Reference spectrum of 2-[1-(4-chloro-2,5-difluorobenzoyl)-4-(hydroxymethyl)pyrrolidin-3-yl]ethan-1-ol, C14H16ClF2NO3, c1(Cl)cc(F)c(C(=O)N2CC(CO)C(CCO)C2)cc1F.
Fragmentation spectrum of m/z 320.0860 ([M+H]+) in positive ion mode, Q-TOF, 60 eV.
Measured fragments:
**STRONG** 146.9815 [C6H2ClF2+], 174.9767 [C7H2ClF2O+]
**MEDIUM** 96.9846
**WEAK** 112.0126 [C6H2F2+], 175.9899 [C9H3ClNO+]
Ion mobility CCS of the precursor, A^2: 168.1
